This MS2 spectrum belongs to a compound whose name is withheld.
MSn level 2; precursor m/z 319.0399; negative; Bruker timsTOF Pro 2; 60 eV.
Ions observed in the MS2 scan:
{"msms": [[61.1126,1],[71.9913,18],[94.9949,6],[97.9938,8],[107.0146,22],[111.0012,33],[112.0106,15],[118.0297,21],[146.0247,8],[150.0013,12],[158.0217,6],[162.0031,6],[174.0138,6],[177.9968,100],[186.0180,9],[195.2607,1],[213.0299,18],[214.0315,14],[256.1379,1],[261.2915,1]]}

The [M-H]- assignment implies a neutral mass of 319.0399 + 1.0073 = 320.0472 Da.
Even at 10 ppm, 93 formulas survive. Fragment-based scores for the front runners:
C14H12N2O5S +1.5 ppm, 99%
C7H9F5N6OS -2.2 ppm, 99%
C12H14F2N2O2S2 +2.2 ppm, 94%
Equal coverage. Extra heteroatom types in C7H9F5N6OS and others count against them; C14H12N2O5S stands (+1.5 ppm, RDBE 10).
Annotated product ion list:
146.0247 C8H4NO2-, loss of C6H7NO3S
118.0297 C7H4NO-, loss of C7H7NO4S
112.0106 C4H4N2S-, loss of C10H7O5
111.0012 C4H3N2S-, loss of C10H8O5
107.0146 C6H3O2-, loss of C8H8N2O3S
Fragment-to-structure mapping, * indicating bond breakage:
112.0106 *NCc1nc(*)cs1
111.0012 *NCc1nc(*)cs1
Final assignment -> 2-{[(2,3-dihydro-1,4-benzodioxin-6-yl)formamido]methyl}-1,3-thiazole-4-carboxylic acid, C14H12N2O5S, c1(CNC(=O)c2ccc3c(c2)OCCO3)nc(C(=O)O)cs1
Be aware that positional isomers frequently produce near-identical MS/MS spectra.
